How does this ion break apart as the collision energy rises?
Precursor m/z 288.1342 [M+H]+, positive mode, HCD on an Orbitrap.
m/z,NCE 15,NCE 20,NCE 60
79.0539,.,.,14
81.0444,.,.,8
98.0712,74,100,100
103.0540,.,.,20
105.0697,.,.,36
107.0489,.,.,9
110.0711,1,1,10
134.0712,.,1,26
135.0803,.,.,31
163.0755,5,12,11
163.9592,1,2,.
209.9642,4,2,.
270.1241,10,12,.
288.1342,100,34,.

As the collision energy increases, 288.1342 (C15H18N3O3+) gives way to 98.0712 (C4H8N3+) as the dominant ion.
Formula	C15H17N3O3
Smiles	COc1ccc2c(c1)CC(C(=O)Nc1cc(C)[nH]n1)CO2
